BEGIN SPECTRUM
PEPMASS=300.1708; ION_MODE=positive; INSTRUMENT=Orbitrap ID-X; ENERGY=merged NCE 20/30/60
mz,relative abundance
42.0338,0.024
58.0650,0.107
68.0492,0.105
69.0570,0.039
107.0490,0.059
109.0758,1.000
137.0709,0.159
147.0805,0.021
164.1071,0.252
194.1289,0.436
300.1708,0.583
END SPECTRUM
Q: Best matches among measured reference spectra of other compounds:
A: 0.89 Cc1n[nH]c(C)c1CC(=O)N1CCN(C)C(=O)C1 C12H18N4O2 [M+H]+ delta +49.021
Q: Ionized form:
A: [M+H]+
Q: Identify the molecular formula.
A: C17H21N3O2
Q: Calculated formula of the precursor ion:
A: C17H22N3O2+
Q: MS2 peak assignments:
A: 194.1289 C10H16N3O+, 164.1071 C10H14NO+, 109.0758 C6H9N2+
Q: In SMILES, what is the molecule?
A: Cc1n[nH]c(C)c1CC(=O)N1Cc2ccccc2OC(C)C1
